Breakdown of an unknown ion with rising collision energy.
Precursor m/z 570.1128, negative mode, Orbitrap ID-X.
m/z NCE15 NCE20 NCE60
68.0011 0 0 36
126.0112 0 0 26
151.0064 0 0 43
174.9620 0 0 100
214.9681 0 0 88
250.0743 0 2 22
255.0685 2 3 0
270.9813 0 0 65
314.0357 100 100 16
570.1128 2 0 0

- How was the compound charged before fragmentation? [M-H]-
- Fragmentation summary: 214.9681 C7H4ClN2O2S-; 151.0064 C7H4ClN2-
- Suggest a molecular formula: C27H27Cl2N5O3S
- Structure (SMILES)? Clc1ccc(C2=NN(C(=NC(C(N)=O)C(C)C)NS(=O)(=O)c3ccc(Cl)cc3)CC2c2ccccc2)cc1
